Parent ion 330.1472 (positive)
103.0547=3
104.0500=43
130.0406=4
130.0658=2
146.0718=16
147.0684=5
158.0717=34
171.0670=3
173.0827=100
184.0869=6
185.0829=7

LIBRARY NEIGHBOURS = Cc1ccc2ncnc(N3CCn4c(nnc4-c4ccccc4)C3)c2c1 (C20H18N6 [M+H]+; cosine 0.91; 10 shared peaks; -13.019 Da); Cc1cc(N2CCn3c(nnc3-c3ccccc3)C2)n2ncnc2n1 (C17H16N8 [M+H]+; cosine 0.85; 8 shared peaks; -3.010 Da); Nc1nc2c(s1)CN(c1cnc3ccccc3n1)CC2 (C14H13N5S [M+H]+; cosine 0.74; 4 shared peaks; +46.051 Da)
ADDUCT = [M+H]+
FORMULA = C18H15N7
SMILES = c1ccc(-c2nnc3n2CCN(c2ccc4nccnc4n2)C3)cc1
INSTRUMENT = Bruker timsTOF Pro 2
COLLISION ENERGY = 40 eV
CCS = 178.5
